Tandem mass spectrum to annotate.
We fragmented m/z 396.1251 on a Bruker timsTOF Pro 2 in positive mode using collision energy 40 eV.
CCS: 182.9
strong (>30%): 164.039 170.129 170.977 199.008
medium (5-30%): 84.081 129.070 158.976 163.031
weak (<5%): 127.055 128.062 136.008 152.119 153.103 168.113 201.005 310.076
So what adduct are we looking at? [M+H]+. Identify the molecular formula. C19H23Cl2N3O2. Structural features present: amide; urea; benzene ring; piperidine; aryl chloride. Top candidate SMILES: O=C1NCCN1C1CCCN(C(=O)C2(c3ccc(Cl)c(Cl)c3)CCC2)C1.
